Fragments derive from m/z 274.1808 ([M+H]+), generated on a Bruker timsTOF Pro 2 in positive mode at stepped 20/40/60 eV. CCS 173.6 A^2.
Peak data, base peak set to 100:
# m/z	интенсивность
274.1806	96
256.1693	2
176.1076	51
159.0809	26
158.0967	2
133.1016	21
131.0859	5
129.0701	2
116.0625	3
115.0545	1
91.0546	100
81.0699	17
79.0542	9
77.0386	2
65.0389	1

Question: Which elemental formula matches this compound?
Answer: C17H23NO2
Question: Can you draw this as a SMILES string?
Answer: O=C(NC1CCC(O)CC1)c1ccc2c(c1)CCCC2
